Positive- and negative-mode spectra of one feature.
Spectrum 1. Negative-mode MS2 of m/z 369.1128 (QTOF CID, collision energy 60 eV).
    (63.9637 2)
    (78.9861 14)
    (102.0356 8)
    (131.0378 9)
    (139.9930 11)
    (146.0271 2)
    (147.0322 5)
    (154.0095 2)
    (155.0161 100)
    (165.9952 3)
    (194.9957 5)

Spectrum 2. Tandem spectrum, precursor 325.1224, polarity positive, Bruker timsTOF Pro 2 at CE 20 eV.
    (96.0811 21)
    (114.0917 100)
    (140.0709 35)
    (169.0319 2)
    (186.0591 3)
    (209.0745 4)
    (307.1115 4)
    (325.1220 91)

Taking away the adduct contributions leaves 324.1146 from 369.1128 as [M+HCOO]-; 324.1151 from 325.1224 as [M+H]+.
FORMULA: C15H20N2O4S
FRAGMENTS: from the [M+HCOO]- precursor, 155.0161 C7H7O2S-, 139.9930 C6H4O2S-, 131.0378 C8H5NO-, 102.0356 C7H4N-, 78.9861 CH3O2S-
SMILES: CS(=O)(=O)c1ccc(CNC(=O)N2CC3CCC(C2)O3)cc1
